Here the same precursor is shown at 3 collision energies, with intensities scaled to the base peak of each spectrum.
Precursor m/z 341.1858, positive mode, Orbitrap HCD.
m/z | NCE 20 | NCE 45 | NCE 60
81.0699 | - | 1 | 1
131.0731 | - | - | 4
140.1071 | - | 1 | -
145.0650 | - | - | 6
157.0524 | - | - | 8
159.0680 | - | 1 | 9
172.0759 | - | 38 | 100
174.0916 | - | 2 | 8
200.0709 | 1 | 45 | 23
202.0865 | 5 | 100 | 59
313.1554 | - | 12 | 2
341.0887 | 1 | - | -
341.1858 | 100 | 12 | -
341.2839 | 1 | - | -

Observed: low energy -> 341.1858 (C20H25N2O3+) base peak; high energy -> 172.0759 (C11H10NO+) base peak.
1. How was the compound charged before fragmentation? [M+H]+
2. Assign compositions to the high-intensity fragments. 313.1554 C18H21N2O3+, 202.0865 C12H12NO2+, 200.0709 C12H10NO2+, 172.0759 C11H10NO+
3. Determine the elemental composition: C20H24N2O3
4. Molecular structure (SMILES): COc1ccc2nc(C)c(C(=O)N3CCOCC4(CCC4)C3)cc2c1
